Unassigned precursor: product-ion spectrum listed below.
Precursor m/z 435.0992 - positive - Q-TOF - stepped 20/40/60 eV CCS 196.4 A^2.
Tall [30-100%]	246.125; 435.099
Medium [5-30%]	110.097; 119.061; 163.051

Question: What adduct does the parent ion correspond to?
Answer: [M+H]+
Question: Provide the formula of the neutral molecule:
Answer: C20H20Cl2N4O3
Question: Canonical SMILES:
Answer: O=C(Nc1ccc(Cl)c(Cl)c1)C1CCCCN1CCn1c(=O)oc2cccnc21
